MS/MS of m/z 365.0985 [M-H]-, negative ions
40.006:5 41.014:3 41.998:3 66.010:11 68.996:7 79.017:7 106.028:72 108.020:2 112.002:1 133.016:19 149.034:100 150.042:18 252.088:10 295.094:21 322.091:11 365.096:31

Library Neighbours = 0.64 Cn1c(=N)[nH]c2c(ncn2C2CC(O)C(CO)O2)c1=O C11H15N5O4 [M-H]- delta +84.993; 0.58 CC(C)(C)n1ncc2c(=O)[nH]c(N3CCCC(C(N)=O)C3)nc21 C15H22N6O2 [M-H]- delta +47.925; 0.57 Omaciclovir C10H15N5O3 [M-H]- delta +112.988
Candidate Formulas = C10H19FN8O2S2 (+0.4 ppm), C15H13F3N6O2 (+1.6 ppm), C20H18F4S (-2.1 ppm), C13H18N8OS2 (+3.5 ppm); 65 CHNOPSFCl formulas within 5 ppm
Formula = C15H13F3N6O2
Precursor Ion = C15H12F3N6O2-
Rdbe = 11
Smiles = Nc1nc(OCc2ccc(CNC(=O)C(F)(F)F)cc2)c2[nH]cnc2n1
Instrument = Orbitrap ID-X, MSn scans merged into one pseudo-MS2
Collision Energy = merged NCE 20/30/40/60
